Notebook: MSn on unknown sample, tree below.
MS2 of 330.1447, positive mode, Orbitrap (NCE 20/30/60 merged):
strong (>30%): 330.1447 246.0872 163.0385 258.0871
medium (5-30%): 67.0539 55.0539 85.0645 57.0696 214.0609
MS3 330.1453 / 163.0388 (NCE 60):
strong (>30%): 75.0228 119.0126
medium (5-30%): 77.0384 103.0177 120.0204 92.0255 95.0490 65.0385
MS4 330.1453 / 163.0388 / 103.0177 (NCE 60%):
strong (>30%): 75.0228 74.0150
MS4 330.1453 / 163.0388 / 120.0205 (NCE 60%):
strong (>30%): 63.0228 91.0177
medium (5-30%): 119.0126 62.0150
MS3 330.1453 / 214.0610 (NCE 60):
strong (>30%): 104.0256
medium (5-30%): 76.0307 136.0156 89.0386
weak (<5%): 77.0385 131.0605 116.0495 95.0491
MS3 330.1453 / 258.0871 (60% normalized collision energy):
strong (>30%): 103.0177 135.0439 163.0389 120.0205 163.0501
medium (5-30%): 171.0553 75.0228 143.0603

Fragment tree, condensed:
C17H20N3O4+, minus C8H13N3O gives C9H7O3+, minus C2H4O2 gives C7H3O+
C17H20N3O4+, minus C8H13N3O gives C9H7O3+, minus C2H3O gives C7H4O2+
C17H20N3O4+, minus C6H12O2 gives C11H8N3O2+
C17H20N3O4+, minus C4H8O gives C13H12N3O3+
adduct	[M+H]+
formula	C17H19N3O4
smiles	COC(=O)c1ccc(C(=O)Nc2cnn(C3CCOCC3)c2)cc1
